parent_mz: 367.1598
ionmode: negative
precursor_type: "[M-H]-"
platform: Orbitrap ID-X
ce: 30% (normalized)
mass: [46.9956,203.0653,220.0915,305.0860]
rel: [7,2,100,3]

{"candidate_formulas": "C20H24N4OS (0.0 ppm), C15H24F4N4S (+3.5 ppm), C25H21FN2 (-4.9 ppm); 38 CHNOPSFCl formulas within 5 ppm", "formula": "C20H24N4OS", "precursor_ion": "C20H23N4OS-", "fragments": "220.0915 C11H14N3S-; 46.9956 CH3S-", "smiles": "CSCCC(NC(=O)NCCc1ccccc1)c1nc2ccccc2[nH]1"}
